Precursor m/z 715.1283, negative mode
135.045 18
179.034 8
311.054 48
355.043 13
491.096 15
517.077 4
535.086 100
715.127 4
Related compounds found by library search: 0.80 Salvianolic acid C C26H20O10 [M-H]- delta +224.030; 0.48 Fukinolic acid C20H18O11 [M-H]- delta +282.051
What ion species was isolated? [M-H]-
Which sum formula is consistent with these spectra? C36H28O16
Biosynthetic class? Shikimates and Phenylpropanoids; Lignans
Molecular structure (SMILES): O=C(C=Cc1cc(O)c2oc(-c3ccc(O)c(O)c3)c(C(=O)OC(Cc3ccc(O)c(O)c3)C(=O)O)c2c1)OC(Cc1ccc(O)c(O)c1)C(=O)O
Which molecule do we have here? Schizotenuin A
Anyone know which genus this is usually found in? Lycopus
Instrument: Orbitrap ID-X
CE: NCE 20%
